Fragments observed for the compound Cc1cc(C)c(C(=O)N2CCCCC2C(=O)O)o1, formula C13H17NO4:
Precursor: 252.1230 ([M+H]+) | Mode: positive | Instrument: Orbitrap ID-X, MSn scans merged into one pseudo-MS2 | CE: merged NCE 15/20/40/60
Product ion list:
41.039 6
65.039 12
67.054 25
84.081 21
95.049 3
123.044 100
206.118 18
234.113 3
252.123 17
